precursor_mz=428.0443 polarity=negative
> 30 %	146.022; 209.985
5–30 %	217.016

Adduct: [M+Cl]-
Candidate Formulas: C19H15F3NO3P (+1.9 ppm), C18H14F3N3O2S (-2.5 ppm), C12H13F2N5O8 (+4.3 ppm), C22H14F2NO2P (+4.8 ppm); 177 CHNOPSFCl formulas within 10 ppm
Formula: C18H14F3N3O2S
Smiles: N#Cc1ccc(C2=CCN(S(=O)(=O)c3cccnc3C(F)(F)F)CC2)cc1
Instrument: Bruker timsTOF Pro 2
Collision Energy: 20/40/60 eV combined
Ccs: 190.3
